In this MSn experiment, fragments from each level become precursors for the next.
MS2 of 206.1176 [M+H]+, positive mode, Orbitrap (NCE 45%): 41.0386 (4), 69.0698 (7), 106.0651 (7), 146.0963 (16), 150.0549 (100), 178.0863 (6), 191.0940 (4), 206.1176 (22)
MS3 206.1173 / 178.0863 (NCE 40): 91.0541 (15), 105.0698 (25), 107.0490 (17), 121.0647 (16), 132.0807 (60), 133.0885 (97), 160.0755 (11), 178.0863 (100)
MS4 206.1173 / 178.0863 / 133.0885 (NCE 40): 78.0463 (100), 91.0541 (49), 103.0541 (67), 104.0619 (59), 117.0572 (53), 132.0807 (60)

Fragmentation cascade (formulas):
C12H16NO2+, minus C2H4 gives C10H12NO2+, minus CHO2 gives C9H11N+
formula: C12H15NO2
smiles: O=C(O)c1ccc(N2CCCCC2)cc1
